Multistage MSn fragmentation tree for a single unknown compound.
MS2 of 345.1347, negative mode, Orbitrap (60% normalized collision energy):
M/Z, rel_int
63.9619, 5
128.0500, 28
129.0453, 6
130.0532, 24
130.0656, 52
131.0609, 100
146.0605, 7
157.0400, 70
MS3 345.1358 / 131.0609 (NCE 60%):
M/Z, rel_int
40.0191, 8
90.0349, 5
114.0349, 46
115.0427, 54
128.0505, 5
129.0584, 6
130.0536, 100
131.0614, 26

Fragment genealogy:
C20H17N4O2-, minus C12H10N2O2 gives C8H7N2-
Q: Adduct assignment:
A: [M-H]-
Q: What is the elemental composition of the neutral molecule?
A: C20H18N4O2
Q: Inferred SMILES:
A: CNC(=O)c1cc2cc(NC(=O)Cc3c[nH]c4ccccc34)ccc2[nH]1
